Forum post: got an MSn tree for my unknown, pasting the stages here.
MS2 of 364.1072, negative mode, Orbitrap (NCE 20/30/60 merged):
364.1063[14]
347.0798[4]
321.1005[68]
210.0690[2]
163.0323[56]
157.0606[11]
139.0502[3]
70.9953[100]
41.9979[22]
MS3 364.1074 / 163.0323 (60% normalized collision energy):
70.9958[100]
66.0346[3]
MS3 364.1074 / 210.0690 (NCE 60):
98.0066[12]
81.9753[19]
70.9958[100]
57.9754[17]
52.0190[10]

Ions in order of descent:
C15H18N5O4S-, minus C7H11N3O4 gives C8H7N2S-
Identify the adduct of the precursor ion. [M-H]-. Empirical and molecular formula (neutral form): C15H19N5O4S. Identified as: EiM08-09953. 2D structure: Cc1nc(-n2cccc2)sc1C(=O)NC(CCCNC(N)=O)C(=O)O.
